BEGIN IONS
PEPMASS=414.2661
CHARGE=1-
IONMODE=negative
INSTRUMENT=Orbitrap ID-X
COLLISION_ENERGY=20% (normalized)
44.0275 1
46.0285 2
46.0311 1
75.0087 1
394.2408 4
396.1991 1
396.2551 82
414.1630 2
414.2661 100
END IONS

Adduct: [M-H]-
Neutral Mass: 415.2723
Fragments: 396.2551 C25H34NO3-
Formula: C25H37NO4
Groups: phenol, alcohol, secondary amine, benzene ring
Smiles: OCc1cc(C(O)CNCCCCCCOCCCCc2ccccc2)ccc1O
Name: salmeterol
